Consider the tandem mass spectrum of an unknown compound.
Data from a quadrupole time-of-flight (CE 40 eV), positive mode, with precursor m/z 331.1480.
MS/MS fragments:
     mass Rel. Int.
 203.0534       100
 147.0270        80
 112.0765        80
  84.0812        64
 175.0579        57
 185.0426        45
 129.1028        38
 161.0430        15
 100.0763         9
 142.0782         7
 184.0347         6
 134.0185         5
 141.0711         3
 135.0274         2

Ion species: [M+H]+. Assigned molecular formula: C18H22N2O2S. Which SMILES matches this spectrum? NC(=O)C1CCCN(C(=O)CCCc2csc3ccccc23)C1.
